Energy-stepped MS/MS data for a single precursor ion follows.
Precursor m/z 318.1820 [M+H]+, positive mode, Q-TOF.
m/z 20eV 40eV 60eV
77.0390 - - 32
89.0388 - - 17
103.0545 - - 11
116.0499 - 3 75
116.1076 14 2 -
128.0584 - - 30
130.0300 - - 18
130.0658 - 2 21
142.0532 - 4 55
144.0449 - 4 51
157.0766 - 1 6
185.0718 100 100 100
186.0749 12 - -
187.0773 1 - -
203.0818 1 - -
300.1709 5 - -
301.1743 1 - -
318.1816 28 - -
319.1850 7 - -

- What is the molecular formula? C17H23N3O3
- What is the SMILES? CN(CC(C)(CO)CO)C(=O)c1cn(C)nc1-c1ccccc1
- Compound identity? N-[3-hydroxy-2-(hydroxymethyl)-2-methylpropyl]-N,1-dimethyl-3-phenyl-1H-pyrazole-4-carboxamide
